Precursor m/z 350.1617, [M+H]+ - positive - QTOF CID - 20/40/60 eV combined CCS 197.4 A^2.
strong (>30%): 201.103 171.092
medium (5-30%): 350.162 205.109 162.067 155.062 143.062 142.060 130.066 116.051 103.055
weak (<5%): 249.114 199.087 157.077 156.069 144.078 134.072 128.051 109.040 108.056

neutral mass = 349.1539
candidate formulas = C16H28FNO2S2 (-0.4 ppm), C19H19N5O2 (+1.6 ppm), C16H23ClF3N3 (+3.3 ppm), C18H24ClN3O2 (-3.7 ppm), C10H22F3N5O5 (-8.2 ppm); 55 CHNOPSFCl formulas within 10 ppm
formula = C19H19N5O2
smiles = Cn1cc(-c2cc(CN3CCOC(c4cccc(C#N)c4)C3)on2)cn1
